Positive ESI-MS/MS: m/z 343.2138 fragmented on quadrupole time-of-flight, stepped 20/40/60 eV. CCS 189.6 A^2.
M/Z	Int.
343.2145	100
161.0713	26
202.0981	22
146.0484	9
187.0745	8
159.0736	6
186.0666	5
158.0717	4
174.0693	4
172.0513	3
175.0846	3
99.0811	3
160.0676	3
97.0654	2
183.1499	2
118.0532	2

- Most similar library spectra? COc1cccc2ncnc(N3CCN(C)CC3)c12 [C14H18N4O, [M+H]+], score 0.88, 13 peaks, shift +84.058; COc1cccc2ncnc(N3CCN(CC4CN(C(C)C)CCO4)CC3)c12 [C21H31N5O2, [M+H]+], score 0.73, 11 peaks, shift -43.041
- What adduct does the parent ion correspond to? [M+H]+
- Formulas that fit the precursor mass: C18H31ClN2O2 (-2.6 ppm), C19H26N4O2 (+2.8 ppm), C14H27ClN8 (+5.3 ppm), C16H30N4O2S (-7.1 ppm), C16H32F2O3S (+7.3 ppm); 33 CHNOPSFCl formulas within 10 ppm
- Molecular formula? C19H26N4O2
- Exercise: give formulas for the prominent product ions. 202.0981 C11H12N3O+; 186.0666 C10H8N3O+; 161.0713 C9H9N2O+; 158.0717 C9H8N3+; 146.0484 C8H6N2O+
- Give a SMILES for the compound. COc1cccc2ncnc(N3CCN(CC4CCOCC4)CC3)c12
- Exam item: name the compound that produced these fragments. 5-methoxy-4-{4-[(oxan-4-yl)methyl]piperazin-1-yl}quinazoline
